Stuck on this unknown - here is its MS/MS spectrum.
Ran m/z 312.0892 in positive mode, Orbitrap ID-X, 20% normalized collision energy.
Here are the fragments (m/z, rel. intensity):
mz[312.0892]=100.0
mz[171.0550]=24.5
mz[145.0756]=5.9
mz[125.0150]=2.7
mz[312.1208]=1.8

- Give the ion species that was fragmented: [M+H]+
- Ion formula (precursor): C17H15ClN3O+
- Product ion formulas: 171.0550 C10H7N2O+, 145.0756 C9H9N2+
- Peak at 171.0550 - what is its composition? C10H7N2O+
- Hallmark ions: 125.0150 = chlorobenzyl
- Predicted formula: C17H14ClN3O
- Moieties: amide; benzene ring; pyridine; aryl chloride
- Elucidated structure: O=C(NCc1cccc(Cl)c1)c1cccn1-c1cccnc1
- Chemical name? N-[(3-CHLOROPHENYL)METHYL]-1-(PYRIDIN-3-YL)-1H-PYRROLE-2-CARBOXAMIDE
